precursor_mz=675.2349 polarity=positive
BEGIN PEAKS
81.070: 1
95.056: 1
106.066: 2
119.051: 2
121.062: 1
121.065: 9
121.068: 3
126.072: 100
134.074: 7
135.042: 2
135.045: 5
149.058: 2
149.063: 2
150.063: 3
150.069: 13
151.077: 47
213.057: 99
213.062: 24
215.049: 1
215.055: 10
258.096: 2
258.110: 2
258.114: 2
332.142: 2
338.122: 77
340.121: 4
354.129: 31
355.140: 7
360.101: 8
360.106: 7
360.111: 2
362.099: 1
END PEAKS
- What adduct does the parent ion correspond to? [2M+H]+
- Empirical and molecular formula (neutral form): C17H20FNO3S
- Assign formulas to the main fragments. 338.122 C17H21FNO3S+, 126.072 C7H9FN+
- Which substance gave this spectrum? 2-fluoro-N-[1-(4-methanesulfonyl-3-methoxyphenyl)ethyl]-5-methylaniline
- Structural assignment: COc1cc(C(C)Nc2cc(C)ccc2F)ccc1S(C)(=O)=O
- MS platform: Bruker timsTOF Pro 2
- Collision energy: 20/40/60 eV combined
- Collision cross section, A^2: 247.6
